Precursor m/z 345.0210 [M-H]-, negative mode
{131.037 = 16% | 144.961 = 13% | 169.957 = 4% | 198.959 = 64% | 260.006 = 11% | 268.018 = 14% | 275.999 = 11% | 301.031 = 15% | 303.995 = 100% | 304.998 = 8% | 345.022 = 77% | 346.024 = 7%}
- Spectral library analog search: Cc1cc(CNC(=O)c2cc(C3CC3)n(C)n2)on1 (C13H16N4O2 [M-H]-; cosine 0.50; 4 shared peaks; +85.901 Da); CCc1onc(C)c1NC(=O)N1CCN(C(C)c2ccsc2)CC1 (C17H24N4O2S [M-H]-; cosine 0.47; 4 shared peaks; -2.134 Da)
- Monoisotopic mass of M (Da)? 346.0276
- Which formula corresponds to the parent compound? C17H12Cl2N2O2
- Assign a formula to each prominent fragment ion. 301.031 C16H11Cl2N2-; 169.957 C7H2Cl2N-; 144.961 C6H3Cl2-
- Structure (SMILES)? Cc1noc(-c2ccccc2)c1NC(=O)c1ccc(Cl)cc1Cl
- MS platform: Bruker timsTOF Pro 2
- Energy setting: stepped 20/40/60 eV
- Collision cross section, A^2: 176.7
